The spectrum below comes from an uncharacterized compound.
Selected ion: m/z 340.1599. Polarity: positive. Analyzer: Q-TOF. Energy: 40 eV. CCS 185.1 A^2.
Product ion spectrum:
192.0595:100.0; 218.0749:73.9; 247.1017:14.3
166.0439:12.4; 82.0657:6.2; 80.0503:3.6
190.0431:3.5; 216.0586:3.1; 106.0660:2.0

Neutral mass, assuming [M+H]+: 340.1599 - 1.0073 = 339.1526 Da.
Mass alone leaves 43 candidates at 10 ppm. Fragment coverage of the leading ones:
C12H20F3N5O3 +2.4 ppm, 100%
C18H21N5S +2.5 ppm, 100%
C15H19F2N5O2 +5.7 ppm, 100%
Both C18H21N5S and C12H20F3N5O3 annotate the same product ions, yet the formula is C18H21N5S (+2.5 ppm, RDBE 11).
Can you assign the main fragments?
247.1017 C12H15N4S+, loss of C6H7N
218.0749 C11H12N3S+, loss of C7H10N2
216.0586 C11H10N3S+, loss of C7H12N2
192.0595 C9H10N3S+, loss of C9H12N2
190.0431 C9H8N3S+, loss of C9H14N2
166.0439 C7H8N3S+, loss of C11H14N2
82.0657 C5H8N+, loss of C13H14N4S
80.0503 C5H6N+, loss of C13H16N4S
Substructure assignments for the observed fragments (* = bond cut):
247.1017 *CN1CCN(c2ncnc3sc(C)cc23)CC1
218.0749 *CCN(CC*)c1ncnc2sc(C)cc12
216.0586 *CCN(CC*)c1ncnc2sc(C)cc12
166.0439 *N(*)c1ncnc2sc(C)cc12
The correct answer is 1-{6-methylthieno[2,3-d]pyrimidin-4-yl}-4-[2-(pyridin-2-yl)ethyl]piperazine, C18H21N5S, SMILES Cc1cc2c(N3CCN(CCc4ccccn4)CC3)ncnc2s1.
